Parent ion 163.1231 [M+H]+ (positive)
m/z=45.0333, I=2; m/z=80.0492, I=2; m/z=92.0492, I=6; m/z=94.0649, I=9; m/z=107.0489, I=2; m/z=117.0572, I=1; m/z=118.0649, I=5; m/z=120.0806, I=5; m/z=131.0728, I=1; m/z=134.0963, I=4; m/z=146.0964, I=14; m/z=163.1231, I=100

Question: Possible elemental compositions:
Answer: C10H14N2 (+0.8 ppm)
Question: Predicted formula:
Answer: C10H14N2
Question: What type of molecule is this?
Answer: Alkaloids and derivatives
Question: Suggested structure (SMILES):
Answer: c1ncccc1C1CCCCN1
Question: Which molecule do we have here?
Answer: 3-(piperidin-2-yl)pyridine
Question: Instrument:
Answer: Orbitrap ID-X
Question: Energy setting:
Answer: NCE 20%
